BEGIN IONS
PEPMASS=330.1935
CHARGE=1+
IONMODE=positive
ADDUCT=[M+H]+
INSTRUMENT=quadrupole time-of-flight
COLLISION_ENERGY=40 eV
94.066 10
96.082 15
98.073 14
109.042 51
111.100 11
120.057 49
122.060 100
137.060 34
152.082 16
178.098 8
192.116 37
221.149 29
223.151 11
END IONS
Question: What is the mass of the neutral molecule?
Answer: 329.1852
Question: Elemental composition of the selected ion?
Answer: C17H24N5O2+
Question: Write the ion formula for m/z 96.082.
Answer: C6H10N+
Question: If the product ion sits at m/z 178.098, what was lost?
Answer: C8H12N2O
Question: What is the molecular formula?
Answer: C17H23N5O2
Question: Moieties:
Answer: amide; methoxy; pyrrolidine; pyrimidine
Question: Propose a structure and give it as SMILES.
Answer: COC1CC(CNC(=O)c2c(C)ccn2C)N(c2ccncn2)C1
Question: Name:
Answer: N-{[(2R,4R)-4-methoxy-1-(pyrimidin-4-yl)pyrrolidin-2-yl]methyl}-1,3-dimethyl-1H-pyrrole-2-carboxamide
